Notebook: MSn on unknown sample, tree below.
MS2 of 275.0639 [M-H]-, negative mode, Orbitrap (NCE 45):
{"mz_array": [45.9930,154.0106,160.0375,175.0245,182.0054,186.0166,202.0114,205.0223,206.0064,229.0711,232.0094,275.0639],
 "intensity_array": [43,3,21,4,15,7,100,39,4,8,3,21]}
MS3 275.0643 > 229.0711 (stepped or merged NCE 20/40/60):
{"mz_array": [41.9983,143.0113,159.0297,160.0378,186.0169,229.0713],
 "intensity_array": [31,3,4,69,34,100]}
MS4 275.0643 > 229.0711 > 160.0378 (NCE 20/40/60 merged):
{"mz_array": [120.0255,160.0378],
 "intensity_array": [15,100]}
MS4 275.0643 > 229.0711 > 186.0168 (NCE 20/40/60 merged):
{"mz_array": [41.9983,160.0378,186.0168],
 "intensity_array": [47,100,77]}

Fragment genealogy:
C11H10F3N2O3- -(NO2)-> C11H10F3NO- -(C4H5O)-> C7H5F3N-
C11H10F3N2O3- -(NO2)-> C11H10F3NO- -(C3H7)-> C8H3F3NO-
Question: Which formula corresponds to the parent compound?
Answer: C11H11F3N2O3
Question: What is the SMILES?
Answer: CC(C)C(=O)Nc1ccc([N+](=O)[O-])c(C(F)(F)F)c1
Question: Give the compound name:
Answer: flutamide
